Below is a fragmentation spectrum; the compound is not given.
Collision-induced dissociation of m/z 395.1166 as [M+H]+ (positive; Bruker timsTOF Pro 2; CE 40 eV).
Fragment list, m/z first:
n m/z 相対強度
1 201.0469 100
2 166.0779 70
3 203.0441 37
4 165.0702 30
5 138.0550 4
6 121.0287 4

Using [M+H]+, the arithmetic 395.1166 - 1.0073 gives 394.1093 Da for M.
Formula: C22H19ClN2O3, +2.3 ppm, RDBE 14 (one of 181 candidates at 10 ppm).
Explained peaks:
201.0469 C13H10Cl+, loss of C9H10N2O3
166.0779 C13H10+, loss of C9H10ClN2O3
165.0702 C13H9+, loss of C9H11ClN2O3
138.0550 C7H8NO2+, loss of C15H12ClNO
121.0287 C7H5O2+, loss of C15H15ClN2O
Assign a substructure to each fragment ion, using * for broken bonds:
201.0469 *C(c1ccccc1)c1ccc(Cl)cc1
166.0779 *c1ccc(C(*)c2ccccc2)cc1
165.0702 *c1ccc(C(*)c2ccccc2)cc1
138.0550 *Oc1ccc(C(N)=O)cc1
Pretty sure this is 4-({[(4-chlorophenyl)(phenyl)methyl]carbamoyl}methoxy)benzamide, C22H19ClN2O3, SMILES NC(=O)c1ccc(OCC(=O)NC(c2ccccc2)c2ccc(Cl)cc2)cc1.
